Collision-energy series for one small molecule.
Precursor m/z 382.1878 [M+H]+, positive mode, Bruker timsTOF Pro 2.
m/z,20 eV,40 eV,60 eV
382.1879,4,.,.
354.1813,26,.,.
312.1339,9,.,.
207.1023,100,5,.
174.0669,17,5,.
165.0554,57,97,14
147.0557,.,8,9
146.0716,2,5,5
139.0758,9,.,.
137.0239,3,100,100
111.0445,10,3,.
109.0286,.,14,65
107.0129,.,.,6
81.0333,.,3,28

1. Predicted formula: C20H23N5O3
2. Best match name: 3-ethoxy-N-[2-methyl-5-(1H-1,2,3,4-tetrazol-1-yl)phenyl]-4-propoxybenzamide
3. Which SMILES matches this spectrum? CCCOc1ccc(C(=O)Nc2cc(-n3cnnn3)ccc2C)cc1OCC
